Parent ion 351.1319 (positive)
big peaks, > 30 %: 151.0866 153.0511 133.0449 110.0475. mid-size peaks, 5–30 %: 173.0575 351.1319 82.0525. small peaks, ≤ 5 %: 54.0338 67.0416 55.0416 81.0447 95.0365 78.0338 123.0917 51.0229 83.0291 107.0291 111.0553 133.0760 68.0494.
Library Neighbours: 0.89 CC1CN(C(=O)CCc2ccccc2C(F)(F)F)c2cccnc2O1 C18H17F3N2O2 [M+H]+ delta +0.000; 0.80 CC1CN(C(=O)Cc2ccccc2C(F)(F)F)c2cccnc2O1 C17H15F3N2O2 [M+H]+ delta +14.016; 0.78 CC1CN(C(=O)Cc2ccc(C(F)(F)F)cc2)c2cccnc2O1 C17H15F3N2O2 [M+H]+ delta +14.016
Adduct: [M+H]+
Neutral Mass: 350.1242
Formula: C18H17F3N2O2
Precursor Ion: C18H18F3N2O2+
Fragments: 173.0575 C9H8F3+; 153.0511 C9H7F2+; 151.0866 C8H11N2O+; 133.0449 C9H6F+; 110.0475 C5H6N2O+; 82.0525 C4H6N2+; 67.0416 C4H5N+; 54.0338 C3H4N+
Groups: amide, benzene ring, pyridine, trifluoromethyl
Smiles: CC1CN(C(=O)C(C)c2ccccc2C(F)(F)F)c2cccnc2O1
Instrument: Orbitrap ID-X, MSn scans merged into one pseudo-MS2
Collision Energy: merged NCE 20/30/40/60
